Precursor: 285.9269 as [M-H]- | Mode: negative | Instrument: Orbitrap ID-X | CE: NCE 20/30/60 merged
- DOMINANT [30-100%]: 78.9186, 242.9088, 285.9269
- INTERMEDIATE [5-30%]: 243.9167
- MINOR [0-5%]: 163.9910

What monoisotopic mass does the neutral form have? 286.9349. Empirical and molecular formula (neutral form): C10H7BrClNO2. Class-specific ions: 78.9186 = bromide. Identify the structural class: Indoles. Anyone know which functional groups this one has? ester, benzene ring, indole, aryl chloride, aryl bromide. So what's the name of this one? 5-Bromo-4-chloro-3-indolyl acetate. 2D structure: CC(=O)Oc1c[nH]c2ccc(Br)c(Cl)c12.
